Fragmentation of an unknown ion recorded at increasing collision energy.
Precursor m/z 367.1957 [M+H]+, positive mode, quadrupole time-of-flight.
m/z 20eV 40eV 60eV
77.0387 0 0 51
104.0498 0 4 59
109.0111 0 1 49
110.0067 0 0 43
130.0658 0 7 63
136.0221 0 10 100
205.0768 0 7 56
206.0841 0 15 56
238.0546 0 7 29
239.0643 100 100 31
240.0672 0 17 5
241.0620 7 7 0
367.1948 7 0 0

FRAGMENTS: 239.0643 C14H11N2S+, 238.0546 C14H10N2S+, 206.0841 C14H10N2+, 77.0387 C6H5+
FORMULA: C21H26N4S
SMILES: CCN1CCC(NCc2cn(-c3ccccc3)nc2-c2cccs2)CC1
